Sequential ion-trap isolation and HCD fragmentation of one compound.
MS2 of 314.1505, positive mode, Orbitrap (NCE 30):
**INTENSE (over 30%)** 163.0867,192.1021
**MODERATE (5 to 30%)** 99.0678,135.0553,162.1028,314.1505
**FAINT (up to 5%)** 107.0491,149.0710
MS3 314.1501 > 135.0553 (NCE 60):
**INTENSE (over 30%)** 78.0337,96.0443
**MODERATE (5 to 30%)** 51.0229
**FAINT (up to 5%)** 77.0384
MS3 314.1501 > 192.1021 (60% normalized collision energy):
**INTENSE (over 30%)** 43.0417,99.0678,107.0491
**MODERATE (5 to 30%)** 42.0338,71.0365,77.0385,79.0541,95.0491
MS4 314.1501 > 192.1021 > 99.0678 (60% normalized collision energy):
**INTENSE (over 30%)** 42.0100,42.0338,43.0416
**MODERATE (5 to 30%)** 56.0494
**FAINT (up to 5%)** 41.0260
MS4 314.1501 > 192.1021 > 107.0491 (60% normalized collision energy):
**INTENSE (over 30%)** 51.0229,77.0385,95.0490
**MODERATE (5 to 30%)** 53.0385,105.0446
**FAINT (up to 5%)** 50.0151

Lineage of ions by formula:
C17H20N3O3+ -(C10H13NO2)-> C7H7N2O+
C17H20N3O3+ -(C6H6N2O)-> C11H14NO2+ -(C6H5O)-> C5H9NO+
C17H20N3O3+ -(C6H6N2O)-> C11H14NO2+ -(C4H7NO)-> C7H7O+
ADDUCT: [M+H]+
FORMULA: C17H19N3O3
SMILES: O=C(COc1ccccc1)NCCCNC(=O)c1ccccn1
NAME: N-{3-[(2-phenoxyacetyl)amino]propyl}-2-pyridinecarboxamide
